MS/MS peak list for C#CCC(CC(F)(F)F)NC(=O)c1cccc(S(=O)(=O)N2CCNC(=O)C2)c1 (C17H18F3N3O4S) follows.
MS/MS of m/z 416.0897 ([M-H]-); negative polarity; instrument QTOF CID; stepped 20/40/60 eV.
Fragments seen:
(184.008, 100), (318.042, 89), (416.091, 83), (282.055, 43), (120.046, 36), (396.084, 31), (214.052, 18), (194.042, 18), (254.080, 16), (376.079, 16), (167.031, 14), (356.071, 13), (165.997, 12), (170.061, 11), (194.061, 11), (102.035, 9)
CCS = 184.7
